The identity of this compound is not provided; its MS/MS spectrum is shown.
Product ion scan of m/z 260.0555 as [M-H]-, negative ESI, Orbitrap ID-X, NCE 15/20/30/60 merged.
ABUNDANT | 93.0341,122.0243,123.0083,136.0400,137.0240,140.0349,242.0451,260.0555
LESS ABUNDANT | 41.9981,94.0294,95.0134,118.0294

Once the [M-H]- adduct is accounted for, M = 260.0555 + 1.0073 = 261.0628 Da.
Got 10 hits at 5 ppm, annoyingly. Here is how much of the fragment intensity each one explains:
C7H12N5O4P +0.3 ppm, 94%
C8H12ClN5O3 -0.3 ppm, 94%
C6H14ClF2N5S +0.5 ppm, 35%
C11H13F2NO2S -2.8 ppm, 100%
C13H11NO5 -3.6 ppm, 100%
Tied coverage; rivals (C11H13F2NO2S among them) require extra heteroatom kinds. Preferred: C13H11NO5, -3.6 ppm, RDBE 9.
Fragment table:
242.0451 C13H8NO4-, loss of water (H2O)
140.0349 C6H6NO3-, loss of C7H4O2
137.0240 C7H5O3-, loss of C6H5NO2
136.0400 C7H6NO2-, loss of C6H4O3
123.0083 C6H3O3-, loss of C7H7NO2
122.0243 C6H4NO2-, loss of C7H6O3
118.0294 C7H4NO-, loss of C6H6O4
93.0341 C6H5O-, loss of C7H5NO4
41.9981 CNO-, loss of C12H10O4; cyanate
Explained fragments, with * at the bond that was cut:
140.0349 *NC1=CC(=O)C2OC2C1O
136.0400 *NC(=O)c1ccccc1O
123.0083 *C1=CC(=O)C2OC2C1O
122.0243 *NC1=CC(=O)C2OC2C1*
Name: (+)-DHMEQ; Formula: C13H11NO5; SMILES: O=C(NC1=CC(=O)C2OC2C1O)c1ccccc1O
